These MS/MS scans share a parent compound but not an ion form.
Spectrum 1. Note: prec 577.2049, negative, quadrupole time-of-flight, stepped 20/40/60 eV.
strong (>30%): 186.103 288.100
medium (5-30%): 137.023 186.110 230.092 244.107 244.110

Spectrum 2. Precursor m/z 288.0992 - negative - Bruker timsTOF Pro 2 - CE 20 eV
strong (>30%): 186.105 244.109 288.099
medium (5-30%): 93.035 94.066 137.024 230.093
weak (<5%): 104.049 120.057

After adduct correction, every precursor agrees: 289.1061 from 577.2049 as [2M-H]-; 289.1065 from 288.0992 as [M-H]-.
Composition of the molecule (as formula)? C14H15N3O4. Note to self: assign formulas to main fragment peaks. from the [2M-H]- precursor, 288.100 C14H14N3O4-, 244.110 C13H14N3O2-, 230.092 C12H12N3O2-, 186.103 C11H12N3-. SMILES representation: Cc1n[nH]c(C)c1NC(=O)COc1cccc(C(=O)O)c1.
